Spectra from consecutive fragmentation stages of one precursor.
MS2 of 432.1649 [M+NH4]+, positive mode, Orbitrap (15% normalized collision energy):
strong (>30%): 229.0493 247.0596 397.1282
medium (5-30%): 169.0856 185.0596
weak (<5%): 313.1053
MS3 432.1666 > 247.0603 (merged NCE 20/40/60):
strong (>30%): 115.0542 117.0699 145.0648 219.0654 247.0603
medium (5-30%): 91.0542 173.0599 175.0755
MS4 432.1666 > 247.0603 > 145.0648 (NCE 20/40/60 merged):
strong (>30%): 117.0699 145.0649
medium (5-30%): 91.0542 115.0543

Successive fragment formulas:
C22H26NO8+ -(C9H15NO3)-> C13H11O5+ -(C3H2O4)-> C10H9O+
1. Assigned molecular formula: C22H22O8
2. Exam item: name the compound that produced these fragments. podophyllotoxin
3. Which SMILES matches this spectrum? COc1cc(C2c3cc4c(cc3C(O)C3COC(=O)C23)OCO4)cc(OC)c1OC
